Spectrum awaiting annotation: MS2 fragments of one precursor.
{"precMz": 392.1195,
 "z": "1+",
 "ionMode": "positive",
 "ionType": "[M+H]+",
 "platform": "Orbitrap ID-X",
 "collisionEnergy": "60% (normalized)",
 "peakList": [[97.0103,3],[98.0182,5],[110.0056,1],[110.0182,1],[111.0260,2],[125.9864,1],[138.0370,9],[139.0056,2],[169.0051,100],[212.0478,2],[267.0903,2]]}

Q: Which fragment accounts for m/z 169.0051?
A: C8H6ClO2+
Q: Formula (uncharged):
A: C19H22ClN3O2S
Q: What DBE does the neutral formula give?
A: 10
Q: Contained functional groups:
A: amide; methoxy; tertiary amine; benzene ring; piperazine; thiazole; aryl chloride
Q: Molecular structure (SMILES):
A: COc1ccc(Cl)cc1C(=O)N1CCN(Cc2nc(C3CC3)cs2)CC1
